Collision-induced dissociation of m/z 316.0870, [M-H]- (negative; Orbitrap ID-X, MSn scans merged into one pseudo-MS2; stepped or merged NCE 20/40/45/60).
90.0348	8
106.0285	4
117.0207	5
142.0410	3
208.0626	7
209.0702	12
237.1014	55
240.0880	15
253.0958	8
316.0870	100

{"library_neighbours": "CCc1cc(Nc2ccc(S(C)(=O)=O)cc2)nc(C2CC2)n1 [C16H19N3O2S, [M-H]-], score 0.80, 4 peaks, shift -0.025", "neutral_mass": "317.0946", "candidate_formulas": "C14H15N5O2S (-1.2 ppm), C9H16ClN9S (+1.5 ppm), C8H21Cl2N7S (-4.2 ppm); 26 CHNOPSFCl formulas within 5 ppm", "formula": "C14H15N5O2S", "fragments": "237.1014 C13H11N5-; 209.0702 C11H7N5-; 208.0626 C11H6N5-; 117.0207 C5HN4-; 90.0348 C6H4N-", "smiles": "CCn1cnc2c(Nc3ccc(S(C)(=O)=O)cc3)ncnc21"}
